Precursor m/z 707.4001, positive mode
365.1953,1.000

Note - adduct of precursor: [2M+Na]+. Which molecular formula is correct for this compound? C19H26N4O2. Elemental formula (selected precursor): C38H52N8NaO4+. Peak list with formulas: 365.1953 C19H26N4NaO2+. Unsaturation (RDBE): 9. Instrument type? Bruker timsTOF Pro 2. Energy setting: 20 eV. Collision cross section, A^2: 270.6.
